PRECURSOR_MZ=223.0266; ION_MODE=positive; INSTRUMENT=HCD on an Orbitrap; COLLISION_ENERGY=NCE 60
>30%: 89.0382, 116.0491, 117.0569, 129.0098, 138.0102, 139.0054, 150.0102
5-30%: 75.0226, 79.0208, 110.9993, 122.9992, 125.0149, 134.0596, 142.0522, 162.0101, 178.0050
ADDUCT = [M+H]+
NEUTRAL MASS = 222.0196
DIAGNOSTIC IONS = 125.0149 = chlorobenzyl
FORMULA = C10H7ClN2O2
RDBE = 8
NAME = 1-(2-chlorophenyl)-1H-pyrazole-4-carboxylic acid
SMILES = O=C(O)c1cnn(-c2ccccc2Cl)c1
